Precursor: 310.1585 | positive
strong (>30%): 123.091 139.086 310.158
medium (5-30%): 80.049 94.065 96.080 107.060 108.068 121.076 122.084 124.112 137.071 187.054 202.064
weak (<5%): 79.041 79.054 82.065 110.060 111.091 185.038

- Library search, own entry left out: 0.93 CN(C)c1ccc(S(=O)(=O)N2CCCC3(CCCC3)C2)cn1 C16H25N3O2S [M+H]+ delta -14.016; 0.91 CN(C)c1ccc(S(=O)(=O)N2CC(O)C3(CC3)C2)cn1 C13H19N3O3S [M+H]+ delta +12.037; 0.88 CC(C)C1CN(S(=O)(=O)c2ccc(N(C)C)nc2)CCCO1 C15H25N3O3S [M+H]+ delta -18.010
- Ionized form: [M+H]+
- State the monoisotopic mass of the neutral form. 309.1511
- Possible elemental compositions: C15H23N3O2S (+0.4 ppm), C13H17F2N7 (-0.4 ppm), C13H25FNO4P (+2.3 ppm), C12H24FN3O3S (-3.3 ppm), C10H18F3N7O (-4.1 ppm); 13 CHNOPSFCl formulas within 5 ppm
- Proposed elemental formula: C15H23N3O2S
- In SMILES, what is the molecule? CN(C)c1ccc(S(=O)(=O)N2CCCC2C2CCC2)cn1
- Chemical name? 5-[(2-cyclobutylpyrrolidin-1-yl)sulfonyl]-N,N-dimethylpyridin-2-amine
- Instrument: Orbitrap ID-X
- Energy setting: NCE 20/45/60 merged
